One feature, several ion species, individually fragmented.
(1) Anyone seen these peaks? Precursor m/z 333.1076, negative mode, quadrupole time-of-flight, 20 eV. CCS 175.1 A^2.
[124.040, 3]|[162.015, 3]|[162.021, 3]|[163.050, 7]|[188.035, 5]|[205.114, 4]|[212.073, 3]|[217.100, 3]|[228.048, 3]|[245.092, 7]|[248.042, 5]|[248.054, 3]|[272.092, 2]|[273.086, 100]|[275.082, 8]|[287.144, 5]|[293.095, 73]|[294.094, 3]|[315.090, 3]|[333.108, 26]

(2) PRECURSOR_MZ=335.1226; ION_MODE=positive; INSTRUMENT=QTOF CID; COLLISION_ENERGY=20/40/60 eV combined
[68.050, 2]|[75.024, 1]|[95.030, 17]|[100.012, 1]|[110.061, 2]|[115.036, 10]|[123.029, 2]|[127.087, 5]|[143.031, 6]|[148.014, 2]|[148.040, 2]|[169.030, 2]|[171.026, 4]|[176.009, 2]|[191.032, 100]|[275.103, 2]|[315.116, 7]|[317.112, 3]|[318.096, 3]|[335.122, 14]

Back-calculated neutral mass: 334.1149 from 333.1076 as [M-H]-, 334.1153 from 335.1226 as [M+H]+.
1. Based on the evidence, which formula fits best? C14H17F3N2O4
2. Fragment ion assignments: from the [M+H]+ precursor, 315.116 C14H17F2N2O4+; 191.032 C8H6F3O2+; 143.031 C7H5F2O+; 127.087 C6H11N2O+; 115.036 C6H5F2+
3. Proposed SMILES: CCc1occ(C(F)(F)F)c1C(=O)N1CC(O)C(CC(N)=O)C1
